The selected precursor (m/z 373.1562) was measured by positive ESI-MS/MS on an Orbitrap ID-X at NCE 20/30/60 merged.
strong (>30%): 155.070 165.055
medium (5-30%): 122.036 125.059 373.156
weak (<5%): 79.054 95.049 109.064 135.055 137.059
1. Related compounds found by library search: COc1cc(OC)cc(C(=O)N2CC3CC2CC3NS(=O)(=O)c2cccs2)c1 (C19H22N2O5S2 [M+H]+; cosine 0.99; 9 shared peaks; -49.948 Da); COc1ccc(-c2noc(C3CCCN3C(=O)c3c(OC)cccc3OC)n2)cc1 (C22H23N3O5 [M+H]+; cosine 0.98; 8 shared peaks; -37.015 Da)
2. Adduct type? [M+H]+
3. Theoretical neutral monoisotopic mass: 372.1485
4. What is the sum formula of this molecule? C20H21FN2O4
5. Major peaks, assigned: 165.055 C9H9O3+, 125.059 C7H9O2+, 122.036 C7H6O2+
6. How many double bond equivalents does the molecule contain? 11
7. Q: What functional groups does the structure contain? amide; lactam; methoxy; benzene ring; aryl fluoride
8. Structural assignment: COc1cc(OC)cc(C(=O)NCC2CC(=O)N(c3ccc(F)cc3)C2)c1
